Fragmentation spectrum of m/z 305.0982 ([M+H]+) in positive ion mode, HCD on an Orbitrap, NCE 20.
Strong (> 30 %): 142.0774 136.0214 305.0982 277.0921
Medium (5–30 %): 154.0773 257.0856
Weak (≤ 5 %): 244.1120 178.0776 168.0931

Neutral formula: C13H13FN6S
Predicted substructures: aniline nitrogen; thiophene; pyrimidine; aryl fluoride
Assigned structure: CCc1ncnc(NCc2cn(-c3cccs3)nn2)c1F
